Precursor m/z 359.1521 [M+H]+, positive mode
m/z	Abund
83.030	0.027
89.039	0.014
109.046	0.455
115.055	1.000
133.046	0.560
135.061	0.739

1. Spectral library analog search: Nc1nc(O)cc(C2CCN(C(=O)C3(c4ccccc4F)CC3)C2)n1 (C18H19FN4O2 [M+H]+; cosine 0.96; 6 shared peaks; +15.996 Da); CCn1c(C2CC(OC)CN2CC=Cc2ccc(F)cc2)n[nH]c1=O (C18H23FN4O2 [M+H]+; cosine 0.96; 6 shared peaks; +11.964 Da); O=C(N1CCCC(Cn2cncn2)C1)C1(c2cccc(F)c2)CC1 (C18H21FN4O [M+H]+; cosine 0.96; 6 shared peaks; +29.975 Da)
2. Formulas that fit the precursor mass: C18H19FN4O3 (+2.0 ppm), C17H24ClFN2O3 (-3.1 ppm), C14H23F4N2O2P (+4.2 ppm), C21H18N4O2 (+5.2 ppm), C18H24F2O3S (+9.5 ppm); 76 CHNOPSFCl formulas within 10 ppm
3. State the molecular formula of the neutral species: C18H19FN4O3
4. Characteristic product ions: 109.046 = fluorobenzyl
5. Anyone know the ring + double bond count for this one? 11
6. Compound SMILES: Nc1nnc(C23COCC2CN(C(=O)C2(c4ccccc4F)CC2)C3)o1
7. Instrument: Bruker timsTOF Pro 2
8. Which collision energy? 60 eV
9. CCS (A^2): 180.4
